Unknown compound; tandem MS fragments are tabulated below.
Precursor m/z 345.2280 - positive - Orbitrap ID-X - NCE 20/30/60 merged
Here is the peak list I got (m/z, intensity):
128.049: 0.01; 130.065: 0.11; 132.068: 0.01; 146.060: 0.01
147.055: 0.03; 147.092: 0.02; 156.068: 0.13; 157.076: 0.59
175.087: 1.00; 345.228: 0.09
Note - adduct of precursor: [M+H]+
Provide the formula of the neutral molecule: C19H28N4O2
Propose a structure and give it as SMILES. C1CCCN1c1ncccc1C(=O)N1CCCC(NC(=O)C(C)C)C1
